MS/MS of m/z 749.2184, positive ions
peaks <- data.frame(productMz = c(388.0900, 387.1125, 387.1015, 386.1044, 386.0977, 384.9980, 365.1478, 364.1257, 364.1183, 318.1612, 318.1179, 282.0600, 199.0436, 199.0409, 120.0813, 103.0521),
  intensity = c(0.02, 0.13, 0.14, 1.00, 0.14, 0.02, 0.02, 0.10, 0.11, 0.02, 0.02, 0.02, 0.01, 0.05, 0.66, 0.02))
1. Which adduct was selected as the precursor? [2M+Na]+
2. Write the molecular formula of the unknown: C18H21NO5S
3. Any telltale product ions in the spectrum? 120.0813 = phenylalanine immonium
4. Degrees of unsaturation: 9
5. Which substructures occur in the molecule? carboxylic acid, methoxy, sulfonamide, benzene ring
6. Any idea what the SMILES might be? COc1ccc(S(=O)(=O)NC(Cc2ccccc2)C(=O)O)c(C)c1C
7. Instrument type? Bruker timsTOF Pro 2
8. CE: 40 eV
9. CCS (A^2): 265.1
